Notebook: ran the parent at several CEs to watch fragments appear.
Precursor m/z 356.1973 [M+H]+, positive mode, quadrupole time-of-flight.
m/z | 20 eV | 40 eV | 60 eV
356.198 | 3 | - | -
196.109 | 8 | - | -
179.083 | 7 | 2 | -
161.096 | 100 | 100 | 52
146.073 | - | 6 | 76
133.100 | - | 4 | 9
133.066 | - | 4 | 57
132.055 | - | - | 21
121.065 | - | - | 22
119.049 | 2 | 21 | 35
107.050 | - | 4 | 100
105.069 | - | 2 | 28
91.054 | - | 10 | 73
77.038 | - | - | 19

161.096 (C11H13O+) rules the low-energy spectrum, and 107.050 (C7H7O+) rules the high-energy one.
Q: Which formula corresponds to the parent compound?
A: C20H25N3O3
Q: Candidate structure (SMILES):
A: C1(NC(=O)c2c[nH]nc2C2CCOCC2)CC(C)(C)Oc2ccccc21
